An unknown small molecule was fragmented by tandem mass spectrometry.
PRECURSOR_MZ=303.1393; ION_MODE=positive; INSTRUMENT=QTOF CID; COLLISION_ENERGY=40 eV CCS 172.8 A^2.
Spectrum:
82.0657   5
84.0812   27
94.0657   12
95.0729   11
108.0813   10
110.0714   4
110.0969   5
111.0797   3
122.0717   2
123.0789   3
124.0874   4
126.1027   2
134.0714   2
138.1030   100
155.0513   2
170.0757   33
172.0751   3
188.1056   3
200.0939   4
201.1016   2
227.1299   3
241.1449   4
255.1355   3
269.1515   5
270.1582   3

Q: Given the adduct [M+H]+, what is the neutral mass? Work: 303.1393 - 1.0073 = 302.1320 Da.
Tolerance 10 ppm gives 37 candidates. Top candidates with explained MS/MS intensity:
C11H19FN6OS -1.6 ppm, 98%
C14H18N6S +2.2 ppm, 100%
C13H23ClN4S -3.9 ppm, 97%
best_formula=C14H18N6S ppm_error=+2.2 rdbe=9
Explained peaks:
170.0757 C7H12N3S+, loss of C7H7N3
138.1030 C7H12N3+, loss of C7H7N3S
124.0874 C6H10N3+, loss of C8H9N3S
123.0789 C6H9N3+, loss of C8H10N3S
111.0797 C5H9N3+, loss of C9H10N3S
110.0714 C5H8N3+, loss of C9H11N3S
Give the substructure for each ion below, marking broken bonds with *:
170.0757 *SCc1nnc(C(C)C)n1C
138.1030 *Cc1nnc(C(C)C)n1C
124.0874 *c1nnc(C(C)C)n1C
123.0789 *c1nnc(C(C)C)n1C
What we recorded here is 5,6-dimethyl-3-({[4-methyl-5-(propan-2-yl)-4H-1,2,4-triazol-3-yl]methyl}sulfanyl)pyridazine-4-carbonitrile, with formula C14H18N6S and SMILES Cc1nnc(SCc2nnc(C(C)C)n2C)c(C#N)c1C.
